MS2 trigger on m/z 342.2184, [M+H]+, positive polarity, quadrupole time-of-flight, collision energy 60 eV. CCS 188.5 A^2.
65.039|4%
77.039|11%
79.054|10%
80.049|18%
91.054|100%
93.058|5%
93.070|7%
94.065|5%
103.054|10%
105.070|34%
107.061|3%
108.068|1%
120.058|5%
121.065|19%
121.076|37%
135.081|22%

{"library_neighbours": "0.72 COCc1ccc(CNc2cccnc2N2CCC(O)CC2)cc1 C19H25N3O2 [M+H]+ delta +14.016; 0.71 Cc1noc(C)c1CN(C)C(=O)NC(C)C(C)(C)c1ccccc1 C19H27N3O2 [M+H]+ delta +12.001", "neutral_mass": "341.2103", "formula": "C20H27N3O2", "precursor_ion": "C20H28N3O2+", "fragments": "121.076 C7H9N2+; 121.065 C8H9O+; 105.070 C8H9+; 91.054 C7H7+; 80.049 C5H6N+", "diagnostic_ions": "91.054 = benzyl/tropylium, 77.039 = phenyl", "smiles": "COc1ccccc1C(NC(=O)N(C)Cc1ccncc1)C(C)(C)C"}
